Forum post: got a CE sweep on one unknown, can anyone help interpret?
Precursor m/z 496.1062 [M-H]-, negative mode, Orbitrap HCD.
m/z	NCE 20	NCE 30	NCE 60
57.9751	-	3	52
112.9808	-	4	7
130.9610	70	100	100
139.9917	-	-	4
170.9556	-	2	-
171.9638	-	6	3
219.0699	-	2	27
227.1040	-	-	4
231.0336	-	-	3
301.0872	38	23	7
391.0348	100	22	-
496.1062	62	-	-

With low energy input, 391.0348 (C14H13N7OS3-) is the prominent product ion; with high energy input, 130.9610 (C2HN3S2-) is.
Proposed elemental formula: C22H23N7OS3
Molecular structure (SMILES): c1(SCc2cccc(C)c2)nnc(NC(=O)CSc2nnc(-c3ccc(N)cc3)n2CC)s1
